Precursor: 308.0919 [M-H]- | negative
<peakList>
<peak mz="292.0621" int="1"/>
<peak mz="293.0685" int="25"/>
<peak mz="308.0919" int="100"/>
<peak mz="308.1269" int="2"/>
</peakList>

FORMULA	C18H15NO4
PRECURSOR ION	C18H14NO4-
FRAGMENTS	293.0685 C17H11NO4-
SMILES	COc1cc2[nH]cc(C(=O)c3ccccc3)c(=O)c2cc1OC
INSTRUMENT	Orbitrap ID-X
COLLISION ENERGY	20% (normalized)
